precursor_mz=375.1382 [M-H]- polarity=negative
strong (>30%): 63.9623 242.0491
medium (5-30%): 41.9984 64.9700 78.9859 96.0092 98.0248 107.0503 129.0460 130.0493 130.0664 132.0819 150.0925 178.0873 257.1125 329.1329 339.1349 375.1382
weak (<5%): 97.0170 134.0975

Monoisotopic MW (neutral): 376.1457
Deduce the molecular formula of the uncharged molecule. C19H24N2O4S
Which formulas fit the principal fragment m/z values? 329.1329 C18H21N2O2S-; 242.0491 C10H12NO4S-; 178.0873 C10H12NO2-; 129.0460 C8H5N2-; 63.9623 O2S-
Which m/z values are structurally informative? 41.9984 = cyanate
Determine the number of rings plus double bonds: 9
SMILES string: C12(CCS(=O)(=O)CC1)CC2C(=O)NCC(=O)N1CCCc2ccccc21
Instrument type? Orbitrap ID-X, MSn scans merged into one pseudo-MS2
Collision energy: merged NCE 20/30/40/60
